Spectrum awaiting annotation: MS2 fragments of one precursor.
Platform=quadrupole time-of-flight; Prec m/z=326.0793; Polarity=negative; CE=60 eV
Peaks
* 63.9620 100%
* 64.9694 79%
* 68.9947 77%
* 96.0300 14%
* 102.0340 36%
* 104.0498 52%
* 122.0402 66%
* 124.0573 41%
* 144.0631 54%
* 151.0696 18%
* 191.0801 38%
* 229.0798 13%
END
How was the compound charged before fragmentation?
[M-H]-
Give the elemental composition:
C11H16F3N3O3S
Structure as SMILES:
Cc1onc(N)c1S(=O)(=O)NC1CCC(C(F)(F)F)CC1
